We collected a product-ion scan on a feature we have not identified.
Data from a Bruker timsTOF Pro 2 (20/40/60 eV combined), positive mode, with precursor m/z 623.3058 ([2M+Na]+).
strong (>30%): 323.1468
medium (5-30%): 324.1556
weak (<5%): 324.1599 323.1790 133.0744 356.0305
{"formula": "C16H20N4O2", "name": "N-[2-(furan-2-yl)-2-(pyrrolidin-1-yl)ethyl]-5-methylpyrazine-2-carboxamide", "smiles": "Cc1cnc(C(=O)NCC(c2ccco2)N2CCCC2)cn1"}
